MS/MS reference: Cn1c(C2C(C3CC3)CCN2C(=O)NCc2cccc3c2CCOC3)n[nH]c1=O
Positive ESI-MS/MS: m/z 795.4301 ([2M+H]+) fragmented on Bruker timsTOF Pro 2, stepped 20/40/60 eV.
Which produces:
mz | I(rel) | annotation
110.097 | 0.14 | C7H12N+
117.070 | 0.05 | C9H9+
147.081 | 0.20 | C10H11O+
209.140 | 0.52 | C10H17N4O+
235.119 | 0.08 | C11H15N4O2+
355.213 | 0.06 | 
381.193 | 0.05 | C21H25N4O3+
398.219 | 1.00 | C21H28N5O3+
